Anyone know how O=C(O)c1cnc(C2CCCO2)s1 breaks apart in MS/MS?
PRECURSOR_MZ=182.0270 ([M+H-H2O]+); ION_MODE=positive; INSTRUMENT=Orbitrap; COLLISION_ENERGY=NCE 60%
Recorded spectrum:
53.0383 | 17 <C4H5+>; 58.9947 | 19;
65.0383 | 8; 66.0335 | 19;
97.0105 | 9; 98.0055 | 19 <C4H4NS+>;
99.0140 | 8 <C4H5NS+>; 123.0133 | 100 <C6H5NS+>;
136.0213 | 34 <C7H6NS+>; 138.0368 | 11 <C7H8NS+>;
167.0034 | 11 <C7H5NO2S+>
